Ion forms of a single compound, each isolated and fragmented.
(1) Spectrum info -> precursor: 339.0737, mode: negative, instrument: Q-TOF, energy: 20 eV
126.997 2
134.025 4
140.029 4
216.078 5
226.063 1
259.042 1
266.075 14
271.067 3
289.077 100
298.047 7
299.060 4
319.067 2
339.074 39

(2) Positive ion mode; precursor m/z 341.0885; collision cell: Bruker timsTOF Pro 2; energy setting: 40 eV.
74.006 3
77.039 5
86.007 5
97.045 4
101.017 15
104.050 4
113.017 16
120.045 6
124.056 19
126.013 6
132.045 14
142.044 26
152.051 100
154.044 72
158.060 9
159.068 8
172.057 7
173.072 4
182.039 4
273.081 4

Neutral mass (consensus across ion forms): 340.0810 from 339.0737 as [M-H]-, 340.0812 from 341.0885 as [M+H]+
{"formula": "C14H14F2N4O2S", "fragments": "from the [M+H]+ precursor, 154.044 C6H8N3S+, 152.051 C8H7FNO+, 142.044 C5H8N3S+, 132.045 C8H6NO+, 124.056 C7H7FN+", "smiles": "Cc1nsc(NC2CCN(c3ccccc3OC(F)F)C2=O)n1"}
